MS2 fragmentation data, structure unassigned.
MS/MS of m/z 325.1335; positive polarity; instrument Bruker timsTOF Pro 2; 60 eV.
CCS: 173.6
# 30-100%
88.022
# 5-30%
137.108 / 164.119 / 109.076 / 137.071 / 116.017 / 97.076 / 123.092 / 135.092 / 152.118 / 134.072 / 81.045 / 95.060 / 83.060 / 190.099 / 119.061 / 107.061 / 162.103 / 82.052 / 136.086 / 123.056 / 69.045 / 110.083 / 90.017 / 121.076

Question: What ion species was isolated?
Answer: [M+H]+
Question: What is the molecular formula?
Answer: C14H20N4O3S
Question: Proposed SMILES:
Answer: CCn1ccnc1C1OCCC1NC(=O)CN1CSCC1=O
